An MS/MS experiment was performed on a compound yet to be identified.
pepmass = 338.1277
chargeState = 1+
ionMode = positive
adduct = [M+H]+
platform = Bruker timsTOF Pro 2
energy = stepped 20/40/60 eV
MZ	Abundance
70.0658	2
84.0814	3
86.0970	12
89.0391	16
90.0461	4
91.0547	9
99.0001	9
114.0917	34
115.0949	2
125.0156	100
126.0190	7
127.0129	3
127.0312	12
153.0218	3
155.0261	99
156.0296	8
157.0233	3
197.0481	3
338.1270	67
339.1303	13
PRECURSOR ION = C16H21ClN3O3+
FORMULA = C16H20ClN3O3
GROUPS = methoxy, tertiary amine, benzene ring, morpholine, aryl chloride
SMILES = COc1ccc(Cl)cc1Cc1noc(C2CN(C)CC(C)O2)n1
